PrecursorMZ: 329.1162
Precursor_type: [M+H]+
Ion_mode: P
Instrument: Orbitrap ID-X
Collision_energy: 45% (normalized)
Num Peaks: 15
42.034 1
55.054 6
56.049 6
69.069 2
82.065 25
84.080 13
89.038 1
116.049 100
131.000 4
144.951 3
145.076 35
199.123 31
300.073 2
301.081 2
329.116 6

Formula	C17H17ClN4O
Groups	tertiary amine; nitrile; benzene ring; piperidine; pyrimidine; aryl chloride
Smiles	N#Cc1cccc(CN2CCC(Oc3ncc(Cl)cn3)CC2)c1
